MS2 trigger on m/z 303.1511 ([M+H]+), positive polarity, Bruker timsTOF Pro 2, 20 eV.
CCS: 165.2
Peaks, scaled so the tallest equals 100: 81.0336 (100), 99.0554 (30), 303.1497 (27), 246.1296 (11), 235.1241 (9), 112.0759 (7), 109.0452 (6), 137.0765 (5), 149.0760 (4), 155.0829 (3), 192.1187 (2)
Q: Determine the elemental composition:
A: C17H19FN2O2
Q: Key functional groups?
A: urea, benzene ring, furan, aryl fluoride
Q: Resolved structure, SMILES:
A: CN(Cc1ccco1)C(=O)NCC1(c2ccccc2F)CC1
